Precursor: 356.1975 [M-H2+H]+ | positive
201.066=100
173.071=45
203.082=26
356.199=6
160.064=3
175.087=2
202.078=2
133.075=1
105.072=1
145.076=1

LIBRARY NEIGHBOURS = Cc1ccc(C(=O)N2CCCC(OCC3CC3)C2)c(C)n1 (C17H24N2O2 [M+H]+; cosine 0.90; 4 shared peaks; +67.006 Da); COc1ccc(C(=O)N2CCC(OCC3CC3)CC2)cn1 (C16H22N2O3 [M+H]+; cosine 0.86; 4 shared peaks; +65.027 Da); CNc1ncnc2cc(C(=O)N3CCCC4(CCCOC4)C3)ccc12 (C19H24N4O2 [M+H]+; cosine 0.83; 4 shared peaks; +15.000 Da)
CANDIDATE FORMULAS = C20H27N3O3 (+1.8 ppm), C19H32ClNO3 (-3.4 ppm), C18H24FN7 (-5.2 ppm), C15H27F4N3O2 (+5.4 ppm); 41 CHNOPSFCl formulas within 10 ppm
FORMULA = C20H27N3O3
FRAGMENTS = 203.082 C11H11N2O2+, 201.066 C11H9N2O2+, 173.071 C10H9N2O+, 160.064 C9H8N2O+
NAME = 3,4-dimethyl-7-[4-(oxolan-2-yl)piperidine-1-carbonyl]-1,2,3,4-tetrahydroquinoxalin-2-one
SMILES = CC1C(=O)Nc2cc(C(=O)N3CCC(C4CCCO4)CC3)ccc2N1C
INSTRUMENT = Bruker timsTOF Pro 2
COLLISION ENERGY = 40 eV
CCS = 193.0
